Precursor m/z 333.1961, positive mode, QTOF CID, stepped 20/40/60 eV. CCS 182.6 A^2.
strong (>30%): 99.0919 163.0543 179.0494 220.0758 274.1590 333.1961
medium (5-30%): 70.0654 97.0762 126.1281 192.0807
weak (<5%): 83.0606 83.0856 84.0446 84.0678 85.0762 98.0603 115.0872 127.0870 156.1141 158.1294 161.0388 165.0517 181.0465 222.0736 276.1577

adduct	[M+H]+
neutral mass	332.1882
candidate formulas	C14H28N4O3S (+1.8 ppm), C14H25FN4O4 (+8.5 ppm), C9H26F2N8OS (-9.1 ppm), C10H24N10OS (+9.9 ppm); 27 CHNOPSFCl formulas within 10 ppm
formula	C14H28N4O3S
precursor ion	C14H29N4O3S+
fragments	274.1590 C12H24N3O2S+, 220.0758 C7H14N3O3S+, 99.0919 C5H11N2+, 97.0762 C5H9N2+, 70.0654 C4H8N+
name	3-{4-[cyclohexyl(methyl)sulfamoyl]piperazin-1-yl}propanamide
smiles	CN(C1CCCCC1)S(=O)(=O)N1CCN(CCC(N)=O)CC1
